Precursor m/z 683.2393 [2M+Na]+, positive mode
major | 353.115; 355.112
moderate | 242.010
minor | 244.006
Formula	C17H19ClN4O
Smiles	c1cn(-c2ccccc2Cl)nc1NC(=O)N1CC2CCCC2C1
Instrument	Bruker timsTOF Pro 2
Collision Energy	40 eV
Ccs	253.3
